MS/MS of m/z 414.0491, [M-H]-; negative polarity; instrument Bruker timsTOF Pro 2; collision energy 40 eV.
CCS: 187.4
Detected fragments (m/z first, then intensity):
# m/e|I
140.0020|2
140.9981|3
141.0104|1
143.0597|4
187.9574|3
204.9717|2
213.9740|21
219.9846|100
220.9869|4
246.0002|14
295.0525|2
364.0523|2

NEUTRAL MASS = 415.0569
PRECURSOR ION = C17H15ClF2N3O3S-
FRAGMENTS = 246.0002 C9H9ClNO3S-, 219.9846 C7H7ClNO3S-, 213.9740 C8H5ClNO2S-, 143.0597 C9H7N2-
FORMULA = C17H16ClF2N3O3S
RDBE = 10
GROUPS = methoxy; sulfonamide; benzene ring; imidazole; aryl chloride
SMILES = COc1cc(Cl)ccc1S(=O)(=O)NC(C)c1nc2ccccc2n1C(F)F
